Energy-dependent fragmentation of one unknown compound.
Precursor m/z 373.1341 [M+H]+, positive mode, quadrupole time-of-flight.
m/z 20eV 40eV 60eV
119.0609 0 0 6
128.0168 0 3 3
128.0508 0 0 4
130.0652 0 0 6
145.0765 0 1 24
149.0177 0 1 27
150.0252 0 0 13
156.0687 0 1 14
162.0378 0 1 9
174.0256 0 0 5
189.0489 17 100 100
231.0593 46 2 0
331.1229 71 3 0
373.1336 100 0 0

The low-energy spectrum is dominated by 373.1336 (C18H21N4O3S+), the high-energy spectrum by 189.0489 (C10H9N2S+).
Question: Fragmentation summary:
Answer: 331.1229 C16H19N4O2S+, 231.0593 C12H11N2OS+, 189.0489 C10H9N2S+
Question: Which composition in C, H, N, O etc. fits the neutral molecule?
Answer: C18H20N4O3S
Question: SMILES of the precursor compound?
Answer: O=C(C)N(c1ccccc1)c1nc(Cn2c(C(C)(C)C)noc2=O)cs1
